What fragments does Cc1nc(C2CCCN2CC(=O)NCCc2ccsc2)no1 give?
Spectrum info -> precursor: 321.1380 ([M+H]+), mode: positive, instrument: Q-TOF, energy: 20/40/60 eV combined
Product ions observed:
237.1061 100 C12H17N2OS+
82.0652 51 C5H8N+
111.0267 8 C6H7S+
84.0808 7 C5H10N+
239.1029 7
166.0979 4 C8H12N3O+
321.1382 3 C15H21N4O2S+
70.0652 3 C4H8N+
80.0494 2 C5H6N+
CCS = 175.2
